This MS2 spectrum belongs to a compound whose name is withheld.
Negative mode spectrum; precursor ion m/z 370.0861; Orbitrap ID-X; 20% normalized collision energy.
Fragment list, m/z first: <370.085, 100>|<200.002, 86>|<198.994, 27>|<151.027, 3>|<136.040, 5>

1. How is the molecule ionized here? [M-H]-
2. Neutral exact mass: 371.0940
3. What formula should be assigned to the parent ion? C18H16N3O4S-
4. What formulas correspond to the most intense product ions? 200.002 C7H6NO4S-; 198.994 C7H5NO4S-; 136.040 C7H6NO2-
5. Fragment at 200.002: C7H6NO4S-
6. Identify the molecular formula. C18H17N3O4S
7. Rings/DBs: 12
8. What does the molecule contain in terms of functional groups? amide; phenol; aniline nitrogen; sulfonamide; benzene ring; indole
9. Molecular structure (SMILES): NC(=O)c1cc(S(=O)(=O)Nc2ccc3cc(C4CC4)[nH]c3c2)ccc1O
10. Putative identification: CD73-IN-1
